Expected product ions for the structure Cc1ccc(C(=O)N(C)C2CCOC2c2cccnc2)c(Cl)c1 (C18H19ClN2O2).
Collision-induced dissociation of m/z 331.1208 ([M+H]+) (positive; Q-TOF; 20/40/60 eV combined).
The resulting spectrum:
79.0420 5 C5H5N+
80.0498 10 C5H6N+
103.0544 7 C8H7+
121.0653 6 C8H9O+
125.0158 13 C7H6Cl+
130.0657 9 C9H8N+
131.0495 15 C9H7O+
148.0761 100 C9H10NO+
153.0106 44 C8H6ClO+
331.1217 69 C18H20ClN2O2+
CCS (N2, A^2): 177.4
